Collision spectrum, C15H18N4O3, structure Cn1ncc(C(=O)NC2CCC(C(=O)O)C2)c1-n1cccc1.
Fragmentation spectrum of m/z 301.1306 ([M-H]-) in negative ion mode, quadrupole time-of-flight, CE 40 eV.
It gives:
64.007:157
66.035:999 [C4H4N-]
79.030:285 [C4H3N2-]
81.033:67 [C5H5O-]
110.061:48 [C6H8NO-]
111.045:423 [C6H7O2-]
144.057:122 [C8H6N3-]
146.072:263 [C8H8N3-]
154.052:602 [C7H8NO3-]
301.131:148 [C15H17N4O3-]
Ion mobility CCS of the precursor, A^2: 173.6
